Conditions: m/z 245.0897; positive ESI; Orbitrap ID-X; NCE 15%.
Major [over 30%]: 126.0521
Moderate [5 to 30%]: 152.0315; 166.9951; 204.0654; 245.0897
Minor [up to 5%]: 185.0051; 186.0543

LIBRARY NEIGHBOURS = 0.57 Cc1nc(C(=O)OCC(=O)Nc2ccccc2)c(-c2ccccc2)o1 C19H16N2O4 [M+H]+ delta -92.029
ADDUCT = [M+Na]+
FORMULA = C11H14N2O3
SMILES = CC(C)(NC(=O)Nc1ccccc1)C(=O)O
